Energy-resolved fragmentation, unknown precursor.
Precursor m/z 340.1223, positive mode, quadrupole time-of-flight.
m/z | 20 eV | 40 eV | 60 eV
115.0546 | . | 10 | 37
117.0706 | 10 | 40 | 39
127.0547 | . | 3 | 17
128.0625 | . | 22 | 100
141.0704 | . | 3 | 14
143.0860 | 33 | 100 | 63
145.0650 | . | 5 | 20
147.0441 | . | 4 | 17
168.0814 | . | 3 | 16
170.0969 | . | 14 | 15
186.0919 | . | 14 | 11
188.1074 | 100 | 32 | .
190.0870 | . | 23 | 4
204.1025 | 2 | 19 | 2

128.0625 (C10H8+) becomes the base peak at high energy, while 188.1074 (C12H14NO+) holds that role at low energy.
- Precursor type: [M+H]+
- Key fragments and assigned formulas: 204.1025 C12H14NO2+; 190.0870 C11H12NO2+; 188.1074 C12H14NO+; 186.0919 C12H12NO+; 170.0969 C12H12N+; 168.0814 C12H10N+; 147.0441 C9H7O2+; 145.0650 C10H9O+
- Which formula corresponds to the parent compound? C16H21NO5S
- Structure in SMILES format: CC(C(=O)N1CCC(c2ccccc2C(=O)O)CC1)S(C)(=O)=O
